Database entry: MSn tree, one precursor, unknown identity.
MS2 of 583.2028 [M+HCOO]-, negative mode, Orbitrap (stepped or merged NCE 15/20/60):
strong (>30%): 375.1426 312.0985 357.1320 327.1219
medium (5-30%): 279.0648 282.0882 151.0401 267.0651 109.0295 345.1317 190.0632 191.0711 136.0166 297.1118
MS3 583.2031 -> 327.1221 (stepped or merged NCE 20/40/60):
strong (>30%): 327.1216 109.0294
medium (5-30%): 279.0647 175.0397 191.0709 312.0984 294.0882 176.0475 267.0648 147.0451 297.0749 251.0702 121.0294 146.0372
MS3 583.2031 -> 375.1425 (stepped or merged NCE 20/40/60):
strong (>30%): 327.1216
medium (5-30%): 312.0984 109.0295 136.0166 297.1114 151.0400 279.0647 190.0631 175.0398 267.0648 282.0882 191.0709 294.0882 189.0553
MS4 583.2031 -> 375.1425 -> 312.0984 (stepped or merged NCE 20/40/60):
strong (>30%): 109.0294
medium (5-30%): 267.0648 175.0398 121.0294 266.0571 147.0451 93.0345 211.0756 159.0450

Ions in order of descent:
C27H35O14- -(C8H16O9)-> C19H19O5-
C27H35O14- -(C7H12O7)-> C20H23O7- -(C2H7O2)-> C18H16O5-
Which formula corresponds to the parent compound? C26H34O12
Which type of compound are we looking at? Lignan glycosides
Compound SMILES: COc1cc(C(O)C2COC(c3ccc(OC4OC(CO)C(O)C(O)C4O)c(OC)c3)C2CO)ccc1O
What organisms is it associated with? Saussurea laniceps
